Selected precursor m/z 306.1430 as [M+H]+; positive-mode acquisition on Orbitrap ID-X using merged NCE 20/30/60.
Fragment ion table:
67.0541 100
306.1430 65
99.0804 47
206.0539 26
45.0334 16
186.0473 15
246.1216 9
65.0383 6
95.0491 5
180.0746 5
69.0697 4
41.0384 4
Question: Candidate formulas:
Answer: C15H22ClF2NO (-0.2 ppm), C10H19F4N3O3 (-1.7 ppm), C13H18F3N3O2 (+2.0 ppm), C11H15N9O2 (+2.8 ppm), C8H19ClF3N7 (+4.8 ppm); 13 CHNOPSFCl formulas within 5 ppm
Question: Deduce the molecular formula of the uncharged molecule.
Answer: C13H18F3N3O2
Question: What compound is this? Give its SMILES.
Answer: COCC1(C(=O)Nc2c(C)c(C(F)(F)F)nn2C)CCC1
